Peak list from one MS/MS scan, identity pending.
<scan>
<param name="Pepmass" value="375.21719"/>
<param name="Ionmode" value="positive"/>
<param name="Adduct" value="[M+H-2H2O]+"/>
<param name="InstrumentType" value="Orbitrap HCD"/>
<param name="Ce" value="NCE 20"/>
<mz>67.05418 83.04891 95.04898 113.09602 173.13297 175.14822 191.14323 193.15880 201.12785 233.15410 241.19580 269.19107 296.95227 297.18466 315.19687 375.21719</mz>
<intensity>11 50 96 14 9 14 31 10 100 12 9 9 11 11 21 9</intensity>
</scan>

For [M+H-2H2O]+ the neutral molecule weighs 375.21719 + 35.0139 = 410.2310.
35 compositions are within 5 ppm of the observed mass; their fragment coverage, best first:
C22H34O7 +1.4 ppm, 97%
C13H28F2N10O3 -0.8 ppm, 94%
C14H32FN8O3P -2.1 ppm, 92%
C20H31FN4O4 -4.6 ppm, 92%
C23H30N4O3 -1.8 ppm, 89%
m/z 233.15410 -> C15H21O2+ (from C22H34O7); no match within C13H28F2N10O3.
Result: C22H34O7 explains the most MS/MS signal at +1.4 ppm, RDBE 6.
My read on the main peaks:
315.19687 C20H27O3+, loss of acetic acid (C2H4O2)
233.15410 C15H21O2+, loss of C7H10O3
201.12785 C14H17O+, loss of C8H14O4
191.14323 C13H19O+, loss of C9H12O4
113.09602 C7H13O+, loss of C15H18O4
95.04898 C6H7O+, loss of C16H24O4
83.04891 C5H7O+, loss of C17H24O4
Pieces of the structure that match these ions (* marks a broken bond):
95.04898 *C(=O)CC(*)(C)C=C
83.04891 *CC(C)(C=C)O*
What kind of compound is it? Prenol lipids / Triterpenoids
Here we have forskolin, C22H34O7, whose SMILES is C=CC1(C)CC(=O)C2(O)C(C)(O1)C(OC(C)=O)C(O)C1C(C)(C)CCC(O)C12C.
